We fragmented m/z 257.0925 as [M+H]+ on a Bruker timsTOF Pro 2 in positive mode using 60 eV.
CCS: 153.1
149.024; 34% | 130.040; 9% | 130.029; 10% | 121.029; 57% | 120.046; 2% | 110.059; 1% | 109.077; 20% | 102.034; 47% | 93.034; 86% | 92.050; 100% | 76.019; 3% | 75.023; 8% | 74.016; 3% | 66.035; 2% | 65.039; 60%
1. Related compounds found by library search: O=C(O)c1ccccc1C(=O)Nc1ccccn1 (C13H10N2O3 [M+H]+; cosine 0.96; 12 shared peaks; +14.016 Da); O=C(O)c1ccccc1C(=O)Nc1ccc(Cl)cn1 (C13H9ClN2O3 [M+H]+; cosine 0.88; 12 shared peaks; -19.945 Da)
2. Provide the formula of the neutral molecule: C14H12N2O3
3. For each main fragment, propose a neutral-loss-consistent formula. 121.029 C7H5O2+; 93.034 C6H5O+; 92.050 C6H6N+
4. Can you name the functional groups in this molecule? carboxylic acid, amide, benzene ring, pyridine
5. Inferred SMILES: c1cccc(C(=O)Nc2cccc(C)n2)c1C(=O)O
